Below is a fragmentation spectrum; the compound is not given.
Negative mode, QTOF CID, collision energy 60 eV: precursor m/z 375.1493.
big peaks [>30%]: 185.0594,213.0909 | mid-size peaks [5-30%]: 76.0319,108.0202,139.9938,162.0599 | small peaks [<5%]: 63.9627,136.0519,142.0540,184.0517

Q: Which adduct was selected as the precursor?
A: [M-H]-
Q: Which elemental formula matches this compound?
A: C18H24N4O3S
Q: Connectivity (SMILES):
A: CCn1nccc1NC(=O)c1ccc(S(=O)(=O)N2CCCCCC2)cc1
